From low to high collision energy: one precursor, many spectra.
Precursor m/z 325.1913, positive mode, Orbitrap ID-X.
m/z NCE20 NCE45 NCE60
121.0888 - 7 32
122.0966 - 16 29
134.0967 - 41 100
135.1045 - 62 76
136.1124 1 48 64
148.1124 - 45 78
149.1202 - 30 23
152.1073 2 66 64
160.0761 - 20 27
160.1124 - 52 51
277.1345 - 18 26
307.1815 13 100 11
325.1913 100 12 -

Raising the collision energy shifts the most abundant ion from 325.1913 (C20H25N2O2+) to 134.0967 (C9H12N+).
1. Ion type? [M]+
2. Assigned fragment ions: 307.1815 C20H23N2O+; 277.1345 C18H17N2O+; 160.1124 C11H14N+; 160.0761 C10H10NO+; 152.1073 C9H14NO+; 149.1202 C10H15N+; 148.1124 C10H14N+; 136.1124 C9H14N+
3. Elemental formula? C20H25N2O2+
4. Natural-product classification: Alkaloids > Tryptophan alkaloids
5. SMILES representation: CC=C1C[N+]2(C)C3CC1C(CO)C2Cc1c3[nH]c2ccc(O)cc12
6. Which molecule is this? Spegatrine
